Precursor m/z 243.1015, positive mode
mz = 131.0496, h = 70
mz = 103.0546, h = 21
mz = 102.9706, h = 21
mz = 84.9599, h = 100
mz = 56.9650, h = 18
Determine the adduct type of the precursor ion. [M+H-H2O]+
Provide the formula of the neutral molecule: C15H16O4
Assigned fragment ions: 131.0496 C9H7O+; 103.0546 C8H7+
Which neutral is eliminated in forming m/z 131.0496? C6H8O2
Rings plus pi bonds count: 8
What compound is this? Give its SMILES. COc1ccc2ccc(=O)oc2c1CC(=O)C(C)C
Give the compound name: Isomeranzin
Which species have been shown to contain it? Murraya paniculata, Triphasia trifolia, among others
Instrument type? Orbitrap ID-X
CE: NCE 60%
